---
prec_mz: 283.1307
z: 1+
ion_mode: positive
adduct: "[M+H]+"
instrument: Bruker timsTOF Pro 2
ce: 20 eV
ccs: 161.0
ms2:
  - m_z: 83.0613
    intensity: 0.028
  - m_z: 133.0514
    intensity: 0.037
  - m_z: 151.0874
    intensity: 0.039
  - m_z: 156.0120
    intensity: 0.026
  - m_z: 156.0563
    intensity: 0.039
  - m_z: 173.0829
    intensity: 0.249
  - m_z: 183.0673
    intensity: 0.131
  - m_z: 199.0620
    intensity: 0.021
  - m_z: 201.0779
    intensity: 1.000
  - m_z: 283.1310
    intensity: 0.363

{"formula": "C14H14N6O", "groups": "nitrile, pyrrolidine", "smiles": "N#Cc1nccnc1N1CCC(c2nc(C3CC3)no2)C1"}
